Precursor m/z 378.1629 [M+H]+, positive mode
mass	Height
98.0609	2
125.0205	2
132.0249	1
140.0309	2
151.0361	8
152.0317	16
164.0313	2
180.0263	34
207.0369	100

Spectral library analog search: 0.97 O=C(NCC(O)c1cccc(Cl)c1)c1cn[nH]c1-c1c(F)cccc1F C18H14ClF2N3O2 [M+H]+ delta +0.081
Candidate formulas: C19H21F2N3O3 (+1.4 ppm), C12H28ClN3O8 (-2.3 ppm), C13H22F2N7O2P (+4.1 ppm), C20H28NO2PS (-5.9 ppm); 92 CHNOPSFCl formulas within 10 ppm
Formula: C19H21F2N3O3
Main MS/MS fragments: 207.0369 C10H5F2N2O+
Propose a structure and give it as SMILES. C1(C(=O)O)CCN(C(=O)c2cn(C(C)(C)C)nc2-c2ccc(F)cc2F)C1
MS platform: Bruker timsTOF Pro 2
Energy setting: 60 eV
Collision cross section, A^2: 190.7
